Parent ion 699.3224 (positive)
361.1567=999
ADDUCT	[2M+Na]+
NEUTRAL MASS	338.1664
FORMULA	C17H26N2O3S
INSTRUMENT	Bruker timsTOF Pro 2
COLLISION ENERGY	40 eV
CCS	262.8
